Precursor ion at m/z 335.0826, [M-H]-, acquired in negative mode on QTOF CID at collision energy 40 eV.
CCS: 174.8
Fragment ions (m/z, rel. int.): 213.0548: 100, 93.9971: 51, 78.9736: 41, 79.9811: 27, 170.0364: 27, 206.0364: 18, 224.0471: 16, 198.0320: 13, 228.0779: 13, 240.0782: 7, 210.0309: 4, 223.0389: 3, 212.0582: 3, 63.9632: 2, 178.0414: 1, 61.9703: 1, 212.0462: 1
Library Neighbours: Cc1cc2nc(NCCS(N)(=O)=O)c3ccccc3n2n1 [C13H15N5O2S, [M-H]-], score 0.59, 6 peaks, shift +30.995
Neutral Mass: 336.0892
Formula: C14H16N4O4S
Groups: methoxy, nitrile, sulfonamide, benzene ring, pyridine
Smiles: C(CNc1c(C#N)cnc2c(OC)cc(OC)cc12)S(N)(=O)=O
Name: 2-[(3-cyano-6,8-dimethoxyquinolin-4-yl)amino]ethane-1-sulfonamide
